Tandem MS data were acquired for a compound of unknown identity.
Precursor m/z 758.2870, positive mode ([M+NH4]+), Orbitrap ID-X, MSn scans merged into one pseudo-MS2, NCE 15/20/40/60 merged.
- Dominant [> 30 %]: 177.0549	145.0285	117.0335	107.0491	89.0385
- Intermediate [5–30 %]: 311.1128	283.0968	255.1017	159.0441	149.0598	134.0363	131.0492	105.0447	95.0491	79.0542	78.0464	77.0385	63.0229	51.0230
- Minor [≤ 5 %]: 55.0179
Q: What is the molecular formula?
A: C34H44O18
Q: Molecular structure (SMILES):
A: C1(O)C(Oc2ccc(COC(=O)C(OC3OC(CO)C(O)C(O)C3O)C(C)(C)OC(=O)C=Cc3ccc(O)c(OC)c3)cc2)OC(CO)C(O)C1O
